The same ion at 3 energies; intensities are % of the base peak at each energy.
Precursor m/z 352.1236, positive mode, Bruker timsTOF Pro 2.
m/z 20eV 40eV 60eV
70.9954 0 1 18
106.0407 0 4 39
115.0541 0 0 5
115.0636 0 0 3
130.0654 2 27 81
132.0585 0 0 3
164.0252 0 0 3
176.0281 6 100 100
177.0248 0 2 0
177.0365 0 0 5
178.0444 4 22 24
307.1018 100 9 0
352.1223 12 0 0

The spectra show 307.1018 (C17H15N4S+) as the strongest signal at low energy, with 176.0281 (C8H6N3S+) taking its place at high energy.
1. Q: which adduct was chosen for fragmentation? [M+H]+
2. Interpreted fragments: 307.1018 C17H15N4S+; 178.0444 C8H8N3S+; 176.0281 C8H6N3S+; 130.0654 C9H8N+
3. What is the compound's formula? C18H17N5OS
4. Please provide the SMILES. NC(=O)C1Cc2ccccc2CN1Cc1csc(-c2ncccn2)n1
